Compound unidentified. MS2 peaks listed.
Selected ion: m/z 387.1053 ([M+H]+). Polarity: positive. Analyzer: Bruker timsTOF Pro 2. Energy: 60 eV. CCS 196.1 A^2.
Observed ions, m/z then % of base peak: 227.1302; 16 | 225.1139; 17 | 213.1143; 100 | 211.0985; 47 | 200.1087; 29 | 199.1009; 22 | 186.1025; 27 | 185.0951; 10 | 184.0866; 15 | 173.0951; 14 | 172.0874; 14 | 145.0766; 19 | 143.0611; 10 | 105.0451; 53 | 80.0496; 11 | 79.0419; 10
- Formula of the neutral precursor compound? C19H19ClN4OS
- What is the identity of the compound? 2-(5-chlorothiophen-2-yl)-4-[5,6-dimethyl-2-(pyridin-4-yl)pyrimidin-4-yl]morpholine
- Inferred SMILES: Cc1nc(-c2ccncc2)nc(N2CCOC(c3ccc(Cl)s3)C2)c1C
